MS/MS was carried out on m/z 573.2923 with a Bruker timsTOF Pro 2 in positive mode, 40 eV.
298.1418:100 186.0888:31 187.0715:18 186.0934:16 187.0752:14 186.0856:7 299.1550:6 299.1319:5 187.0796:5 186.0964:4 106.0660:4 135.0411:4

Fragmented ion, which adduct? [2M+Na]+
Monoisotopic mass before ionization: 275.1521
Elemental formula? C16H21NO3
Putative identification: 2-(2-benzylpropanamido)-2-cyclopropylpropanoic acid
SMILES: CC(Cc1ccccc1)C(=O)NC(C)(C(=O)O)C1CC1
